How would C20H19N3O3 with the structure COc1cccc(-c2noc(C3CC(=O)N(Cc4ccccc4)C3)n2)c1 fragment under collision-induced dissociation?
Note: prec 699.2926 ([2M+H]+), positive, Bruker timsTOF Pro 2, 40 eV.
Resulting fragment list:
350.1502, 100 / 91.0553, 43 / 174.0920, 6 /
202.0868, 5 / 272.1036, 3 / 239.1189, 3
